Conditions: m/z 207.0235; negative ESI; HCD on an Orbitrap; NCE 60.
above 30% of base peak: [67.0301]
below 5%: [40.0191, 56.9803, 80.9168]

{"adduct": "[M-H]-", "candidate_formulas": "C7H2F2N6 (-0.6 ppm), C9H8N2O2S (+0.6 ppm), C8H10ClFO3 (+2.5 ppm), C7H10FO4P (+3.4 ppm), C6H9FN2O3S (-4.9 ppm); 6 CHNOPSFCl formulas within 5 ppm", "formula": "C9H8N2O2S", "precursor_ion": "C9H7N2O2S-", "fragments": "67.0301 C3H3N2-", "class": "Thiophene carboxylic acids and derivatives", "smiles": "O=C(O)c1cc(Cn2cccn2)cs1"}
